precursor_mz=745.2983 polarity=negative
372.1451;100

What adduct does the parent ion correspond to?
[2M-H]-
What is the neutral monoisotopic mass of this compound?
373.1525
Molecular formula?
C20H23NO6
Instrument:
Bruker timsTOF Pro 2
Energy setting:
20 eV
CCS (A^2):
270.1
